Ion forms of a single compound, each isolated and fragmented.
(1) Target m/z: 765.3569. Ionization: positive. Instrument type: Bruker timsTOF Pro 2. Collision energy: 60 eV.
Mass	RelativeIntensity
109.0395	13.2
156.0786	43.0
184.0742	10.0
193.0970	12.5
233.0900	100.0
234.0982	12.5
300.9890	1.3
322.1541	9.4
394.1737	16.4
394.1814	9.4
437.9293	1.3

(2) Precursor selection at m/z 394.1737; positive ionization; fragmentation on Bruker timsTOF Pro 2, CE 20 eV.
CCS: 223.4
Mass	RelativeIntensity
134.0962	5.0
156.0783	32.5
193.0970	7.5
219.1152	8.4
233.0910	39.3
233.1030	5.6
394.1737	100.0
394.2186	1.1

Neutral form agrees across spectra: 371.1838 from 765.3569 as [2M+Na]+, 371.1845 from 394.1737 as [M+Na]+.
Q: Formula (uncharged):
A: C20H25N3O4
Q: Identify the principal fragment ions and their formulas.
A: from the [2M+Na]+ precursor, 394.1737 C20H25N3NaO4+; 193.0970 C10H13N2O2+; 184.0742 C10H11NNaO+; 156.0786 C9H11NNa+; 109.0395 C5H5N2O+
Q: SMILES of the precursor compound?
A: Cc1c(C(=O)N(Cc2ccccc2)C(C)C(=O)O)cnn1C1CCOCC1
Q: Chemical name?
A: 2-{N-benzyl-1-[5-methyl-1-(oxan-4-yl)-1H-pyrazol-4-yl]formamido}propanoic acid
